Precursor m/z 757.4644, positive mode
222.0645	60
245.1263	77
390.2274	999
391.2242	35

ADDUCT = [2M+Na]+
FORMULA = C21H29N5O
GROUPS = amide, tertiary amine, benzene ring, pyrrolidine
SMILES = Cc1c(CC(=O)N2CCCC(N3CCCC3)CC2)nnn1-c1ccccc1
INSTRUMENT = Bruker timsTOF Pro 2
COLLISION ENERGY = 40 eV
CCS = 280.6
